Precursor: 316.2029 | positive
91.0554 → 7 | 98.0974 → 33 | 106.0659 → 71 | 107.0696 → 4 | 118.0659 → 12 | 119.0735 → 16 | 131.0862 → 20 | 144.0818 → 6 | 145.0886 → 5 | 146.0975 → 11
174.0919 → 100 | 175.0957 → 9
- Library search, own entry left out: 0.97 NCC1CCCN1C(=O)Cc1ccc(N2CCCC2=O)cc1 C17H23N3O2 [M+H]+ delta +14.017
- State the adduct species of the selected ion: [M+H]+
- Which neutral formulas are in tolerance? C16H30NO3P (-2.2 ppm), C18H25N3O2 (+3.0 ppm), C15H29ClF3N (+5.0 ppm), C13H25F4N3O (+7.1 ppm); 19 CHNOPSFCl formulas within 10 ppm
- Molecular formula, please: C18H25N3O2
- Diagnostic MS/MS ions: 91.0554 = benzyl/tropylium
- Which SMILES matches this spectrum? CC1CC(N)CCN1C(=O)Cc1ccc(N2CCCC2=O)cc1
- MS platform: Bruker timsTOF Pro 2
- CE: 60 eV
- CCS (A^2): 173.3
